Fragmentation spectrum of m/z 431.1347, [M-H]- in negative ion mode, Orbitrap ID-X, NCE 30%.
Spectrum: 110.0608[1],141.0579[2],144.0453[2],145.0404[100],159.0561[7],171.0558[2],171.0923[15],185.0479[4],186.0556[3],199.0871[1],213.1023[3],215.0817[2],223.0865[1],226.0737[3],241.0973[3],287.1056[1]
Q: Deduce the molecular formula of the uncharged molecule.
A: C23H20N4O5
Q: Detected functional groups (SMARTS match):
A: lactone, lactam, benzene ring, pyrimidine
Q: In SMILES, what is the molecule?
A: CC1(C)C(=O)N2c3ccccc3C3(CC(n4cnc5ccccc5c4=O)C(=O)O3)C2N1O
Q: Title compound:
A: Tryptoquivaline G
